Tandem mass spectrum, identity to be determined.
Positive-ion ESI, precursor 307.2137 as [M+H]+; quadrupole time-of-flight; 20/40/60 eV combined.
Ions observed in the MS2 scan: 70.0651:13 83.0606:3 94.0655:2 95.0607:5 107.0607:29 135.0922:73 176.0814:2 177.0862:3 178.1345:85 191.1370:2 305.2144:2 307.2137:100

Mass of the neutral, [M+H]+ basis: 307.2137 - 1.0073 = 306.2064 Da
Only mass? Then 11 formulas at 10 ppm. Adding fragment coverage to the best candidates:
C9H26N10S +0.5 ppm, 10%
C16H26N4O2 +2.8 ppm, 95%
C9H23FN10O +7.8 ppm, 51%
C11H24F2N8 -9.1 ppm, 10%
Highest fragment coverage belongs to C16H26N4O2, which deviates by +2.8 ppm and has RDBE 6.
Fragment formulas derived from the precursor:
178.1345 C10H16N3+, loss of C6H11NO2
135.0922 C8H11N2+, loss of C8H16N2O2
107.0607 C6H7N2+, loss of C10H20N2O2
95.0607 C5H7N2+, loss of C11H20N2O2
70.0651 C4H8N+, loss of C12H19N3O2
Annotated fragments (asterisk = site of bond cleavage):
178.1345 *CN1CCC(c2cnn(C)c2)CC1
95.0607 *C(*)c1cnn(C)c1
Candidate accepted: CC1CN(C(=O)CN2CCC(c3cnn(C)c3)CC2)CCO1, C16H26N4O2.
Chiral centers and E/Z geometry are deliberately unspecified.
